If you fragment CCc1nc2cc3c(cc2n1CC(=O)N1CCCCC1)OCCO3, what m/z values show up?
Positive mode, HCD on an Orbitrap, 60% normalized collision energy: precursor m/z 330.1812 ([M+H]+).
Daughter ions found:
  Peak m/z  Abundance
---------------------
   56.0491      0.123
   84.0803      1.000
   98.0960      0.560
  189.0659      0.072
  204.0895      0.067
  217.0974      0.382
  245.0924      0.155
  330.1823      0.185
